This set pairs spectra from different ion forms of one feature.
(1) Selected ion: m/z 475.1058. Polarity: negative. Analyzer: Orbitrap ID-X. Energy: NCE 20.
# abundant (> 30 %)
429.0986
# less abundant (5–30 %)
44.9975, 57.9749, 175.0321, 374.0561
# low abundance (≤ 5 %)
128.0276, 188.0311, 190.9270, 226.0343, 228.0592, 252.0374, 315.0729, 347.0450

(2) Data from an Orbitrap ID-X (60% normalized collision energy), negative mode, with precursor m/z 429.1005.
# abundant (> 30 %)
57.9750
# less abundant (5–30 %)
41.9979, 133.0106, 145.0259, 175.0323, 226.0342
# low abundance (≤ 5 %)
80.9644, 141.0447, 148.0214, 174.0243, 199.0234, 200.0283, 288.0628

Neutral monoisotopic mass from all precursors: 430.1076 from 475.1058 as [M+HCOO]-; 430.1078 from 429.1005 as [M-H]-.
Formula: C21H17F3N4OS
Fragments: from the [M+HCOO]- precursor, 429.0986 C21H16F3N4OS-
Smiles: CCc1nn2c(CNC(=O)c3ccc(C(F)(F)F)cc3)c(-c3ccccc3)nc2s1
Name: N-({2-ETHYL-6-PHENYLIMIDAZO[2,1-B][1,3,4]THIADIAZOL-5-YL}METHYL)-4-(TRIFLUOROMETHYL)BENZAMIDE
